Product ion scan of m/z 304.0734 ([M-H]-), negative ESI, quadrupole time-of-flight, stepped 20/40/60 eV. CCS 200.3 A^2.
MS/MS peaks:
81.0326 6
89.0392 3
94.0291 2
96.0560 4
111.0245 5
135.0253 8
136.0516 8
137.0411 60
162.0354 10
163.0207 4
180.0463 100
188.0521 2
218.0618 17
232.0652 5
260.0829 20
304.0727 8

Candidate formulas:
C10H11N9OS (-0.2 ppm), C14H12FN3O4 (-1.7 ppm), C17H11N3O3 (+2.1 ppm); 56 CHNOPSFCl formulas within 10 ppm
Elemental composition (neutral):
C14H12FN3O4
Which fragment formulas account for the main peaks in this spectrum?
260.0829 C13H11FN3O2-; 232.0652 C12H9FN2O2-; 180.0463 C9H7FNO2-; 163.0207 C9H4FO2-; 137.0411 C8H6FO-; 136.0516 C6H6N3O-; 135.0253 C8H4FO-; 96.0560 C4H6N3-
Determine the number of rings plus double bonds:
10
Substructure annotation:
carboxylic acid; amide; benzene ring; pyrazole; aryl fluoride
Report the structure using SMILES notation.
O=C(O)Cn1ccc(NC(=O)C2Cc3cccc(F)c3O2)n1
